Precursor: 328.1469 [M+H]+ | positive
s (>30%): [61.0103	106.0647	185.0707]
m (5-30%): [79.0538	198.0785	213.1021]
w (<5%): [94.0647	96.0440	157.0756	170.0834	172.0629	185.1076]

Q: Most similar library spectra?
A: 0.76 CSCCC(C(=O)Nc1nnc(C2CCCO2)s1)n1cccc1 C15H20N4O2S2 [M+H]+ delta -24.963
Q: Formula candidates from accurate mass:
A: C16H23FNO3P (-1.0 ppm), C18H21N3OS (-2.8 ppm), C11H26N3O4PS (+4.5 ppm); 21 CHNOPSFCl formulas within 5 ppm
Q: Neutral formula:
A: C18H21N3OS
Q: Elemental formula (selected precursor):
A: C18H22N3OS+
Q: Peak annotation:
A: 185.0707 C11H9N2O+, 106.0647 C7H8N+, 61.0103 C2H5S+
Q: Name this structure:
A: N-(1-methyl-1H-indol-5-yl)-4-(methylsulfanyl)-2-(1H-pyrrol-1-yl)butanamide
Q: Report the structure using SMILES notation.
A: CSCCC(C(=O)Nc1ccc2c(ccn2C)c1)n1cccc1
Q: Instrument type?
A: Orbitrap ID-X
Q: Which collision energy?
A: NCE 60%
